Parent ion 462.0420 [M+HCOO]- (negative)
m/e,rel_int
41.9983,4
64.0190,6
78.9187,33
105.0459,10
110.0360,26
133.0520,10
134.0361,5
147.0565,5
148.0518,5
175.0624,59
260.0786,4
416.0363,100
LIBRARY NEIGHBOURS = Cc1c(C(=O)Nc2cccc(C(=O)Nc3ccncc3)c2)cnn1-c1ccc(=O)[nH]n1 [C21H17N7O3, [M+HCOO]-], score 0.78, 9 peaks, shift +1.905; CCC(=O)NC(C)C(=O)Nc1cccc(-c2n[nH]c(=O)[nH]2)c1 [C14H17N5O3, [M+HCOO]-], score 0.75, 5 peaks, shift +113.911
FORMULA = C17H16BrN5O3
PRECURSOR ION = C18H17BrN5O5-
FRAGMENTS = 416.0363 C17H15BrN5O3-, 175.0624 C8H7N4O-, 133.0520 C6H5N4-, 78.9187 Br-, 64.0190 C4H2N-
SMILES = Cc1c(C(=O)NCC(O)c2cccc(Br)c2)cnn1-c1ccc(=O)[nH]n1
INSTRUMENT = Orbitrap ID-X, MSn scans merged into one pseudo-MS2
COLLISION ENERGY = merged NCE 15/20/40/60
